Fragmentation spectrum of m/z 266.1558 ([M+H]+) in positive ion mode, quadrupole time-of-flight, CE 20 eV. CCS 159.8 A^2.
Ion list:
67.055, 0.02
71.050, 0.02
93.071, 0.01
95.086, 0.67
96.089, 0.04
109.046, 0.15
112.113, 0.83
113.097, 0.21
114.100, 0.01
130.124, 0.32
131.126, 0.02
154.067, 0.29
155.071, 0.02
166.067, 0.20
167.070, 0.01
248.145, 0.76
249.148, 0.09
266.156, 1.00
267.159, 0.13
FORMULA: C15H20FNO2
SMILES: CCC1(CO)CCCN1C(=O)Cc1cccc(F)c1
